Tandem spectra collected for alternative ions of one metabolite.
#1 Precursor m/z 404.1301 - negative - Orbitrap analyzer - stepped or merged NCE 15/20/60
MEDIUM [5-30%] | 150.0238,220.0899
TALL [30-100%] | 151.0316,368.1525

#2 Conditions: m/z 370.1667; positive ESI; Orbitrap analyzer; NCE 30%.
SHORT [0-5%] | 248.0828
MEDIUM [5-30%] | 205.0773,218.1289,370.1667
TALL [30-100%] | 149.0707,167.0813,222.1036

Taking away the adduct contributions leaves 369.1607 from 404.1301 as [M+Cl]-, 369.1594 from 370.1667 as [M+H]+.
- Top-ranked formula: C19H20FN5O2
- What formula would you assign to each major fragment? from the [M+Cl]- precursor, 368.1525 C19H19FN5O2-; 151.0316 C7H4FN2O-
- Please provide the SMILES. O=C(c1n[nH]c2c1CCCC2)N1CCC(Nc2nc3c(F)cccc3o2)C1
